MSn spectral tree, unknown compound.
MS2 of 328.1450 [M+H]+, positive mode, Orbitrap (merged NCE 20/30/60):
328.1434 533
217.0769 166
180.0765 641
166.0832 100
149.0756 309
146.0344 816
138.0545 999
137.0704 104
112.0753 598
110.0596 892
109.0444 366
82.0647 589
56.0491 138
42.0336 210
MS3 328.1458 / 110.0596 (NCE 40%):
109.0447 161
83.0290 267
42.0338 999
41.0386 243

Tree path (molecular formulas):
C18H19FN3O2+, minus C12H11FN2O gives C6H8NO+
FORMULA	C18H18FN3O2
SMILES	CCc1nc(C)c(-c2nc(C3(c4cc(F)ccc4C)CC3)no2)o1
